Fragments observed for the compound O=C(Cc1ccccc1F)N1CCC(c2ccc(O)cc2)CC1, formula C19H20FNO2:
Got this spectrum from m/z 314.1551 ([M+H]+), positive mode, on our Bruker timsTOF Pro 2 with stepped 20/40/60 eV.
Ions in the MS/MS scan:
large [30-100%]: 109.0451 [C7H6F+], 314.1557 [C19H21FNO2+]. medium [5-30%]: 84.0808 [C5H10N+], 107.0494 [C7H7O+], 178.1231 [C11H16NO+]. small [0-5%]: 77.0385 [C6H5+], 83.0290, 91.0544 [C7H7+], 105.0702 [C8H9+], 133.0649 [C9H9O+], 161.0961 [C11H13O+].
Collision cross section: 177.2
